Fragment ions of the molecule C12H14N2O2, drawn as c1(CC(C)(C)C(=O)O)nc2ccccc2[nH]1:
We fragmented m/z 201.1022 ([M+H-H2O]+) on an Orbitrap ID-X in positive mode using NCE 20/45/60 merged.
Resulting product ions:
[92.0491, 10]
[119.0599, 8]
[131.0600, 10]
[132.0678, 25]
[157.0756, 13]
[158.0834, 29]
[173.1070, 82]
[201.1019, 100]
